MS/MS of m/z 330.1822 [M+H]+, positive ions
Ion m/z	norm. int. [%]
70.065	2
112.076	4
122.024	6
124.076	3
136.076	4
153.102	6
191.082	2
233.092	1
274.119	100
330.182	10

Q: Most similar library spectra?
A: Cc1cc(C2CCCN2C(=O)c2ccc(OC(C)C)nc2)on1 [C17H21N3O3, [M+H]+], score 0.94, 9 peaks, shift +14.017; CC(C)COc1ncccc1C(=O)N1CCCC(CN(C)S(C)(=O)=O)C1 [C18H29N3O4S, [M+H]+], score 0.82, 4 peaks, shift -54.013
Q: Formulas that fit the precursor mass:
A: C12H29Cl2N5O (0.0 ppm), C11H29ClN5O2P (+0.6 ppm), C11H23N9OS (+0.9 ppm), C18H23N3O3 (+3.0 ppm), C13H29F2N3S2 (-6.6 ppm); 34 CHNOPSFCl formulas within 10 ppm
Q: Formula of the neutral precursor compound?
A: C18H23N3O3
Q: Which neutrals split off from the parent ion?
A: C4H8 (butene) to 274.119
Q: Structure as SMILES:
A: Cc1cc(C2CCCN2C(=O)c2ccc(OCC(C)C)nc2)on1
Q: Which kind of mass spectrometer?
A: Bruker timsTOF Pro 2
Q: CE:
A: 20 eV
Q: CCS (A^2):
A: 181.4
